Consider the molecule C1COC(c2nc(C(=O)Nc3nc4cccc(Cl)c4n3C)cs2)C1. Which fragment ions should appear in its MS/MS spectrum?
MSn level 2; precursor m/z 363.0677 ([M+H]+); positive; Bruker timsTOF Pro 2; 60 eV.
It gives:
ABUNDANT: 71.050 123.014 136.022 138.037 182.028 208.027
LESS ABUNDANT: 111.985 173.059
Ion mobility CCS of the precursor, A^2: 183.9
